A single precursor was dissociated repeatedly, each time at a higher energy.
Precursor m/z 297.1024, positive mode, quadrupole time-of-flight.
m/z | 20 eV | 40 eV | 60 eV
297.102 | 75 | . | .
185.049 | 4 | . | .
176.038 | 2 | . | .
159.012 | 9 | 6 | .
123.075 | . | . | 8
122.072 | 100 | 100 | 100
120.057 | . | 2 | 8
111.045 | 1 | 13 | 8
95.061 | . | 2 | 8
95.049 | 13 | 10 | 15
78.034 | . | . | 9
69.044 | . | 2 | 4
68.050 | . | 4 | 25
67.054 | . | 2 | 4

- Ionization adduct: [M+H]+
- What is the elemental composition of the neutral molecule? C12H16N4O3S
- Structure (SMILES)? Cc1cc(S(=O)(=O)NC2CCCn3ncnc32)c(C)o1
